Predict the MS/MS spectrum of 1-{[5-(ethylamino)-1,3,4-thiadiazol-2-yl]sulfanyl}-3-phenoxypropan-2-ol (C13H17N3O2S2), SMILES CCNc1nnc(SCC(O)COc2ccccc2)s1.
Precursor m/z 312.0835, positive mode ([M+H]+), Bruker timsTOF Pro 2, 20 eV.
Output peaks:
major (above 30% of base peak)	133.0652; 162.0158; 218.0419; 312.0842
moderate (5-30%)	88.0222; 105.0702; 160.0000; 294.0734
minor (below 5%)	98.0717; 200.0313
